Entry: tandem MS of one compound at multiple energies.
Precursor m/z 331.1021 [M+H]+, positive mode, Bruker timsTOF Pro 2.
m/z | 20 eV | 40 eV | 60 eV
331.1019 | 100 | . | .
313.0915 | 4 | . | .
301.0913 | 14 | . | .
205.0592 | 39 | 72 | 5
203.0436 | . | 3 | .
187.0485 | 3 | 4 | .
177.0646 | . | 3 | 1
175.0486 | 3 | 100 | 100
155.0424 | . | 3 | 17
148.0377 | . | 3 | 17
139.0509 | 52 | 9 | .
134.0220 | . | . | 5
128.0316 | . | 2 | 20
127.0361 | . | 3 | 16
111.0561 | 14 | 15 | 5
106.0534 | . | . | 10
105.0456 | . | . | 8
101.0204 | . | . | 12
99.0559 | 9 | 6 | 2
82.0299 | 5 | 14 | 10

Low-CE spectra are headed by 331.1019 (C13H14F3N4O3+); high-CE spectra are headed by 175.0486 (C7H6F3N2+).
{"fragments": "301.0913 C12H12F3N4O2+, 205.0592 C8H8F3N2O+, 175.0486 C7H6F3N2+", "formula": "C13H13F3N4O3", "smiles": "CN(C(=O)Cn1nc(C(F)(F)F)c2c1CCOC2)c1ccon1"}
